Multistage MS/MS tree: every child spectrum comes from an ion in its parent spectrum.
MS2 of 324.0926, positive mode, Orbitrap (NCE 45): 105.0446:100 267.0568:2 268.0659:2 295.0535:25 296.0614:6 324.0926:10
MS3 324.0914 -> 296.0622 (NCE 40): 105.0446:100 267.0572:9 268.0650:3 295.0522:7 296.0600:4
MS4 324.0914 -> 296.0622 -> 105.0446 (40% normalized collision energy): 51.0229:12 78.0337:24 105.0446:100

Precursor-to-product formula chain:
C16H14N5OS+ -(C2H4)-> C14H10N5OS+
Q: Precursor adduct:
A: [M+H]+
Q: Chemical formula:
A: C16H13N5OS
Q: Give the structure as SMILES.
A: CCOc1ccccc1-c1nn2c(-c3ccncc3)nnc2s1
